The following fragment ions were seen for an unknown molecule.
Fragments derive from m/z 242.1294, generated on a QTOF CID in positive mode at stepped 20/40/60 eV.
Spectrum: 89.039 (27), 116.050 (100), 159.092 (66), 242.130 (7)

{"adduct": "[M+H]+", "neutral_mass": "241.1215", "precursor_ion": "C14H16N3O+", "fragments": "159.092 C10H11N2+; 116.050 C8H6N+; 89.039 C7H5+", "formula": "C14H15N3O", "rdbe": "9", "groups": "tertiary amine, nitrile, benzene ring", "smiles": "N(C)(Cc1cc(C)on1)Cc1ccccc1C#N", "name": "2-({methyl[(5-methyl-1,2-oxazol-3-yl)methyl]amino}methyl)benzonitrile"}
